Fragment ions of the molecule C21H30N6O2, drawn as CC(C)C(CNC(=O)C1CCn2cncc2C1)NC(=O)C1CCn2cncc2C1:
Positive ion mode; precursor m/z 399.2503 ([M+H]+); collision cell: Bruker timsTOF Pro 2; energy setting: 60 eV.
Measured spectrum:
LARGE, over 30%: 121.076 [C7H9N2+], 149.071 [C8H9N2O+] | MEDIUM, 5 to 30%: 234.160 [C13H20N3O+], 94.065 [C6H8N+], 166.097 [C8H12N3O+], 104.050 [C7H6N+], 148.087 [C8H10N3+], 251.187 [C13H23N4O+], 81.044 [C4H5N2+], 77.038, 167.083 [C8H11N2O2+], 178.099 [C9H12N3O+] | SMALL, up to 5%: 399.251 [C21H31N6O2+], 106.053 [C6H6N2+], 123.090
